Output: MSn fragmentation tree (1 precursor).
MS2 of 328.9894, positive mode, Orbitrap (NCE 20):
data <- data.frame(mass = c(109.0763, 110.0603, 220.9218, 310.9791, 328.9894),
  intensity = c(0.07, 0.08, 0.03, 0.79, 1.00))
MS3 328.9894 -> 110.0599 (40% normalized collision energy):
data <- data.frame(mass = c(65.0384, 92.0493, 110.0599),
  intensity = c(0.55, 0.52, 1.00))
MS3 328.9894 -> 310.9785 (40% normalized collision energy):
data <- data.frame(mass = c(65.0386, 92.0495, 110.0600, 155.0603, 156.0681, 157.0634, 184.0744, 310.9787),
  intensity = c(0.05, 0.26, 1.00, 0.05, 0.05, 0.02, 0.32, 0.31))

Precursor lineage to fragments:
C10H10IN4O+ -(H2O)-> C10H8IN4+
Q: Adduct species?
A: [M+H]+
Q: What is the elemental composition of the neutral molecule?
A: C10H9IN4O
Q: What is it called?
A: 4-iodo-N-(2-pyridinylmethyl)-1H-pyrazole-3-carboxamide
Q: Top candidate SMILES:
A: O=C(NCc1ccccn1)c1[nH]ncc1I
